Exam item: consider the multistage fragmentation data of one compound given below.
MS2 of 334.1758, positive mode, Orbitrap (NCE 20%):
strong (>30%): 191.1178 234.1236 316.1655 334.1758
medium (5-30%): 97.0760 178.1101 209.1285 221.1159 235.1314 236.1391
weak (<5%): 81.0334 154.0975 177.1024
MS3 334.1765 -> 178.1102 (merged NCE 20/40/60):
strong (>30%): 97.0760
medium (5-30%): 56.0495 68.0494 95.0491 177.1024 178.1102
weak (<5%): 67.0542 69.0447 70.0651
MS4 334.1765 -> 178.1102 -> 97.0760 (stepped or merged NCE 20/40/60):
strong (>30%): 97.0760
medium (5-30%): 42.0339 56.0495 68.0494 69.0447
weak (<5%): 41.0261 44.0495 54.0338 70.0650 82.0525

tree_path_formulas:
C17H24N3O4+ -(C7H10NO3)-> C10H14N2O+ -(C5H5O)-> C5H9N2+
Name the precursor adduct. [M+H]+
Write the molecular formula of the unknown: C17H23N3O4
Candidate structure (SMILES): O=C(CN1CCN(CC(O)c2ccco2)CC1)NCc1ccco1
